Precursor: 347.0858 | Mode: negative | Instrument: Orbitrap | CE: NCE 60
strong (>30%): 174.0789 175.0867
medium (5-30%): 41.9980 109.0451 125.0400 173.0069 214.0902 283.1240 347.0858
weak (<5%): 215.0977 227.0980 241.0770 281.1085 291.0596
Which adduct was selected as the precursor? [M-H]-
Give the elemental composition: C17H17FN2O3S
Compound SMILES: Cc1cc(S(=O)(=O)Nc2ccc(N3CCCC3=O)cc2)ccc1F
